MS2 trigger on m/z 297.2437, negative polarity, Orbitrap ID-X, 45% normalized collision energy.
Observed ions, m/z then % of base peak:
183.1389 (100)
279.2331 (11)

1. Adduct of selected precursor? [M-H]-
2. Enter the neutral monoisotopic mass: 298.2508
3. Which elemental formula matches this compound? C18H34O3
4. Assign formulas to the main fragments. 279.2331 C18H31O2-, 183.1389 C11H19O2-
5. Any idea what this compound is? Ricinoleic acid
6. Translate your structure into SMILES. CCCCCCC(O)CC=CCCCCCCCC(=O)O
7. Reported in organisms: Salvia rosmarinus, Ricinus communis, Salvia officinalis
